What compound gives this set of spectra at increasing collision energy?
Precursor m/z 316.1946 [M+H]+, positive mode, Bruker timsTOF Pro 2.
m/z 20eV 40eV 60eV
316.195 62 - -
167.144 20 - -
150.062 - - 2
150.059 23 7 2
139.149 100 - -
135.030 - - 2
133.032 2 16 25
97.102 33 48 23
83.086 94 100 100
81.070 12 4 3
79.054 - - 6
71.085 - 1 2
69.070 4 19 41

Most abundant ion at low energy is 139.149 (C10H19+); at high energy it is 83.086 (C6H11+).
Determine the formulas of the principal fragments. 167.144 C11H19O+; 150.059 C5H12NO2S+; 139.149 C10H19+; 133.032 C5H9O2S+; 97.102 C7H13+; 83.086 C6H11+; 81.070 C6H9+; 69.070 C5H9+. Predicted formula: C16H29NO3S. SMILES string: CCCCC1CCC(C(=O)NCC2CCS(=O)(=O)C2)CC1.
